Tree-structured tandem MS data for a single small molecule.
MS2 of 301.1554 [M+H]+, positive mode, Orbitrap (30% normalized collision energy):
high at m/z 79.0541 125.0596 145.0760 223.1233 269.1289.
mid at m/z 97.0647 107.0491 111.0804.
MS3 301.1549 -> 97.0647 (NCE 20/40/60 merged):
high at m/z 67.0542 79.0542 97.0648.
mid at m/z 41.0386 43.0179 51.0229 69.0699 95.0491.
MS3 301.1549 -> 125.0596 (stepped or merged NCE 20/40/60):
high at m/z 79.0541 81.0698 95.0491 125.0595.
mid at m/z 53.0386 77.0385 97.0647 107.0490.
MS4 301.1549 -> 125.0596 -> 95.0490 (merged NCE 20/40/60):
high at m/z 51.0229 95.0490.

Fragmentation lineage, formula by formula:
C17H21N2O3+ -(C11H12N2O2)-> C6H9O+
C17H21N2O3+ -(C10H12N2O)-> C7H9O2+ -(CH2O)-> C6H7O+
FORMULA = C17H20N2O3
SMILES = COC1CCC(C(=O)O)(n2cc(-c3ccccc3)cn2)CC1
